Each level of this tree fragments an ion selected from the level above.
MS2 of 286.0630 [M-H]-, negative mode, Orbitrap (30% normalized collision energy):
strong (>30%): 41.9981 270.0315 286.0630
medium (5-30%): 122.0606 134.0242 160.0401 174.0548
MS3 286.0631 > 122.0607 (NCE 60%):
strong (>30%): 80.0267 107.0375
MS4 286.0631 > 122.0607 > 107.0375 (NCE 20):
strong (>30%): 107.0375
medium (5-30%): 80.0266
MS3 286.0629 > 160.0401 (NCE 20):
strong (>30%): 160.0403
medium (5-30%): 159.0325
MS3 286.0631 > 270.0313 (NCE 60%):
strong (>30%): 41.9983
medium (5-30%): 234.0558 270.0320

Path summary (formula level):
C16H13ClNO2- -(C9H5ClO)-> C7H8NO- -(CH3)-> C6H5NO-
C16H13ClNO2- -(C7H7Cl)-> C9H6NO2-
C16H13ClNO2- -(CH4)-> C15H9ClNO2-
Question: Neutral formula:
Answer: C16H14ClNO2
Question: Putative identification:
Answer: 2-Propenamide, 3-(4-chlorophenyl)-N-(3-methoxyphenyl)-
Question: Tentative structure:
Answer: O(C)c1cccc(NC(=O)C=Cc2ccc(Cl)cc2)c1
